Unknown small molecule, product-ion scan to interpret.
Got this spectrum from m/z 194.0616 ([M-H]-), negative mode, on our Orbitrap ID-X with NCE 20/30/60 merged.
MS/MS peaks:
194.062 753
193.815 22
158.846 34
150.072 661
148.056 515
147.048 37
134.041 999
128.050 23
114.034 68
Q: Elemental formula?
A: C10H10FNO2
Q: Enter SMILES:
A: c1cc2c(cc1F)CC(C(=O)O)CN2
Q: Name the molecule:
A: 6-fluoro-1,2,3,4-tetrahydroquinoline-3-carboxylic acid
